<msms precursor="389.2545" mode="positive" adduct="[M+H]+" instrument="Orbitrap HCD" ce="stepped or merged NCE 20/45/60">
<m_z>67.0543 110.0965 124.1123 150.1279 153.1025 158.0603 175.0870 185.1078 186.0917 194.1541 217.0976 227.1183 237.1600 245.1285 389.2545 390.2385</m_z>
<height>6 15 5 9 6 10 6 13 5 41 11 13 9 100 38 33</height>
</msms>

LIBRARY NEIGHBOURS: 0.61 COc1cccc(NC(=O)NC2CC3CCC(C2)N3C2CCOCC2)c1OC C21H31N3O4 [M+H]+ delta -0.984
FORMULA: C21H32N4O3
FRAGMENTS: 245.1285 C14H17N2O2+, 227.1183 C14H15N2O+, 217.0976 C12H13N2O2+, 185.1078 C12H13N2+, 110.0965 C7H12N+
GROUPS: amide; tertiary amine; aniline nitrogen; benzene ring; piperidine; morpholine
NAME: 4-ACETAMIDO-N-[3-(MORPHOLIN-4-YL)PROPYL]-2-(PIPERIDIN-1-YL)BENZAMIDE
SMILES: CC(=O)Nc1ccc(C(=O)NCCCN2CCOCC2)c(N2CCCCC2)c1
